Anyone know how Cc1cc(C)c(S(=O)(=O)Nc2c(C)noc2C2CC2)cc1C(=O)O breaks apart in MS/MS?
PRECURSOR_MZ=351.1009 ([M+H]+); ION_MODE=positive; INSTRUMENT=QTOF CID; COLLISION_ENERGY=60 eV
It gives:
mz_array = [77.0391,131.0501,91.0550,103.0549,121.0653,79.0548,93.0701,149.0604]
intensity_array = [100.0,99.5,77.6,61.7,30.0,16.6,12.6,7.8]
label = ["C6H5+","C9H7O+","C7H7+","C8H7+","C8H9O+","","C7H9+","C9H9O2+"]
